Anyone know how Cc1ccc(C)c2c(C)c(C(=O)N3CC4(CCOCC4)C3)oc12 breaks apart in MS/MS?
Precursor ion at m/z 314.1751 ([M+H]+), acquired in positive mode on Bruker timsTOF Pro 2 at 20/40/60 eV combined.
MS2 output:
Abundant:
187.0761 [C12H11O2+]; 314.1761 [C19H24NO3+]
Less abundant:
91.0550 [C7H7+]; 115.0548 [C9H7+]; 116.0625 [C9H8+]; 131.0861 [C10H11+]
Low abundance:
128.0625 [C10H8+]; 129.0703 [C10H9+]; 159.0811 [C11H11O+]; 173.0959; 186.0923 [C12H12NO+]
Ion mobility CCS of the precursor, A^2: 179.0
